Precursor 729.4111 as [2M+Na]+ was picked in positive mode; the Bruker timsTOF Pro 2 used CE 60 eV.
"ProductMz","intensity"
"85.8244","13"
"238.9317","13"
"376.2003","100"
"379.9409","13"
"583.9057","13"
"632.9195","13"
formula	C21H27N3O2
precursor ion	C42H54N6NaO4+
fragments	376.2003 C21H27N3NaO2+
